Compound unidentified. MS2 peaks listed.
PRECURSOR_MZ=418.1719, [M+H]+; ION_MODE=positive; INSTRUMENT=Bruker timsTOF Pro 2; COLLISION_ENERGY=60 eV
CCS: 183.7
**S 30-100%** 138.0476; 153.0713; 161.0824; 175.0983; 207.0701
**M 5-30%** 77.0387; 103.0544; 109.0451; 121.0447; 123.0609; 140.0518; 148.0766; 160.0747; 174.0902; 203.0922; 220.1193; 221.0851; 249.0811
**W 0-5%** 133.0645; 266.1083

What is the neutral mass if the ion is [M+H]+? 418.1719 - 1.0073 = 417.1646 Da.
My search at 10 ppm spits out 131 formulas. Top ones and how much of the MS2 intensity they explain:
C17H25F2N5O3S 0.0 ppm, 100%
C15H19F4N9O -0.6 ppm, 100%
C18H29FN3O3PS -1.2 ppm, 100%
C20H24FN5O2S +2.8 ppm, 100%
Spectrum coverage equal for C20H24FN5O2S and C15H19F4N9O. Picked C20H24FN5O2S, +2.8 ppm, RDBE 11.
Observed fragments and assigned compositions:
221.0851 C10H13N4S+, loss of C10H12FNO2
207.0701 C9H11N4S+, loss of C11H14FNO2
175.0983 C9H11N4+, loss of C11H14FNO2S
161.0824 C8H9N4+, loss of C12H16FNO2S
160.0747 C10H10NO+, loss of C10H15FN4OS
153.0713 C9H10FO+, loss of C11H15N5OS
103.0544 C8H7+, loss of C12H18FN5O2S
Product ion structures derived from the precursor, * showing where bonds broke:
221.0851 *CCc1c(C)nc2nc(SC)nn2c1C
207.0701 *Cc1c(C)nc2nc(SC)nn2c1C
175.0983 *CCc1c(C)nc2nc(*)nn2c1C
161.0824 *Cc1c(C)nc2nc(*)nn2c1C
Formula C20H24FN5O2S - structure COc1ccc(C(C)NC(=O)CCc2c(C)nc3nc(SC)nn3c2C)cc1F.
